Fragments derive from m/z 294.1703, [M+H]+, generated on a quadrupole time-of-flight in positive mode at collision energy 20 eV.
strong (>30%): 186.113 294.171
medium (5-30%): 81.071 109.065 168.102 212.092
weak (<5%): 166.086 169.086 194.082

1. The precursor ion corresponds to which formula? C16H24NO4+
2. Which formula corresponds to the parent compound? C16H23NO4
3. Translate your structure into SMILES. O=C(O)C1CN(C(=O)C2CCC3CC32)CC1C1CCOC1
